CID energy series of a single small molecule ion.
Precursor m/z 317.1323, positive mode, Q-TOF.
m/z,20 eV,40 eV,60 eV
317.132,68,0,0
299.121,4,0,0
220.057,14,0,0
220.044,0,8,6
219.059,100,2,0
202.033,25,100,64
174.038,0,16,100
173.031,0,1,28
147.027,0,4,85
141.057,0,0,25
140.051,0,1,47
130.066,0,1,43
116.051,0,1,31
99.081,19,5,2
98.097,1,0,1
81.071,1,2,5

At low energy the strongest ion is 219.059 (C11H11N2OS+), but at high energy 174.038 (C10H8NS+) outgrows it.
{"adduct": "[M+H]+", "formula": "C17H20N2O2S", "smiles": "Cc1ccccc1-c1nc(C(=O)NCC2(C)CCCO2)cs1"}
